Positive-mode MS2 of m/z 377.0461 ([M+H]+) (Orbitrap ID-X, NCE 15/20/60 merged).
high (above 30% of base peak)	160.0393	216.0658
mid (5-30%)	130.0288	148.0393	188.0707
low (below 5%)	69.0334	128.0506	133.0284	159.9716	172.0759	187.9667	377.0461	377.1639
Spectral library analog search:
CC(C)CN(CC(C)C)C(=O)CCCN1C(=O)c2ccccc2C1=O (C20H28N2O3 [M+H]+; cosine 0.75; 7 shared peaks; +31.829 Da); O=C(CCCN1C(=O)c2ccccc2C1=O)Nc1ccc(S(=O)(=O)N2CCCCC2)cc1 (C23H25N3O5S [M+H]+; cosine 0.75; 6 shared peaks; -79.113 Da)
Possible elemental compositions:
C12H11F3N6OS2 (+0.1 ppm), C9H16Cl2FN6O3P (+1.5 ppm), C14H15ClF2N4S2 (-1.7 ppm), C18H14Cl2N2O3 (+1.8 ppm), C17H14ClN2O4P (+2.3 ppm); 101 CHNOPSFCl formulas within 5 ppm
Candidate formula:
C18H14Cl2N2O3
Assign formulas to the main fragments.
216.0658 C12H10NO3+; 188.0707 C11H10NO2+; 160.0393 C9H6NO2+; 148.0393 C8H6NO2+; 130.0288 C8H4NO+
Structure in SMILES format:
O=C(CCCN1C(=O)c2ccccc2C1=O)Nc1cccc(Cl)c1Cl
